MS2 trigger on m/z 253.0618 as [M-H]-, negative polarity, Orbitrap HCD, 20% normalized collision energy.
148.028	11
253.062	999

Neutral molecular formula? C14H10N2O3. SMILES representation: c12cc(NC(=O)c3ccccc3)ccc1oc(=O)[nH]2.
